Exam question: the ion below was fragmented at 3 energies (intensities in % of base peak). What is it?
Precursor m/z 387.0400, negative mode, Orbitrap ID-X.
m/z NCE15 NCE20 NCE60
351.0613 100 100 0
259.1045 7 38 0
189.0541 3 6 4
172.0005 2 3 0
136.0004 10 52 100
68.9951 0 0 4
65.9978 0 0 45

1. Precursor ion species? [M+Cl]-
2. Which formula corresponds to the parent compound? C13H15F3N2O4S
3. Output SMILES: CC(C)CCNS(=O)(=O)c1ccc(-c2cc(C(F)(F)F)on2)o1
4. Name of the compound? N-(3-METHYLBUTYL)-5-[5-(TRIFLUOROMETHYL)-1,2-OXAZOL-3-YL]FURAN-2-SULFONAMIDE
